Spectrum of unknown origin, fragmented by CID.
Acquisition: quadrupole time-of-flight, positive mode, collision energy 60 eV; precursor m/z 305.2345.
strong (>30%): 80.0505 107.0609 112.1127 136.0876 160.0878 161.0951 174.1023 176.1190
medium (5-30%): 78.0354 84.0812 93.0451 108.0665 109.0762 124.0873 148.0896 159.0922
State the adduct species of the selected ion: [M+H]+. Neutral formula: C17H28N4O. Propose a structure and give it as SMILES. Cc1cnc(N2CCC(OCCN3CCCCC3)C2)nc1C. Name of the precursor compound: 4,5-dimethyl-2-{3-[2-(piperidin-1-yl)ethoxy]pyrrolidin-1-yl}pyrimidine.
